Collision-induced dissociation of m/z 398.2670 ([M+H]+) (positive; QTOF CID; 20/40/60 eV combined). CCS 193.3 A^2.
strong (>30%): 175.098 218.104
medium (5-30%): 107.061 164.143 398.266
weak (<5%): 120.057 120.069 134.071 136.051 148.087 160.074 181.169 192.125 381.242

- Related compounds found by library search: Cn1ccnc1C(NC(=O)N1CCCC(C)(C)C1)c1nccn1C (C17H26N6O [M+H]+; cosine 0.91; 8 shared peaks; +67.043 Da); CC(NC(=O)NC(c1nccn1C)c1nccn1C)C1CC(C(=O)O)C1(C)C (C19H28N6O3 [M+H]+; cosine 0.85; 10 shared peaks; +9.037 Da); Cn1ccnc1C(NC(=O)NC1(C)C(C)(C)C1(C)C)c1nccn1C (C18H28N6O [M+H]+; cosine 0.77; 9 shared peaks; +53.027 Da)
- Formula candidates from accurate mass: C19H40ClNO5 (+0.6 ppm), C18H32FN7O2 (-1.1 ppm), C21H31N7O (+1.8 ppm), C19H36N5O2P (-2.4 ppm); 36 CHNOPSFCl formulas within 10 ppm
- Neutral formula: C21H31N7O
- Which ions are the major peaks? 218.104 C10H12N5O+, 181.169 C11H21N2+, 175.098 C9H11N4+, 164.143 C11H18N+, 136.051 C6H6N3O+
- Groups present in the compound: primary amine, urea, imidazole
- SMILES: Cn1ccnc1C(NC(=O)NCC1(N)C2CC3CC(C2)CC1C3)c1nccn1C
